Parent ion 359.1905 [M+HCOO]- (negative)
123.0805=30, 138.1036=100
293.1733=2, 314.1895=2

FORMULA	C15H24F2N4O
FRAGMENTS	138.1036 C7H12N3-
GROUPS	urea, pyrazole
SMILES	CC(C)c1nn(C)cc1NC(=O)NCCC1CCC(F)(F)C1
INSTRUMENT	Bruker timsTOF Pro 2
COLLISION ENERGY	40 eV
CCS	191.1
